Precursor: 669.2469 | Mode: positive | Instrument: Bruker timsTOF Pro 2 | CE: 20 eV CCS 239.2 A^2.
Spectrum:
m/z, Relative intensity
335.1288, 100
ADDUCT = [2M+H]+
NEUTRAL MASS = 334.1197
FORMULA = C16H19ClN4O2
PRECURSOR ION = C32H39Cl2N8O4+
RDBE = 9
SMILES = CCc1nc2ccc(Cl)cn2c1C(=O)NCC1CCCC(=O)N1
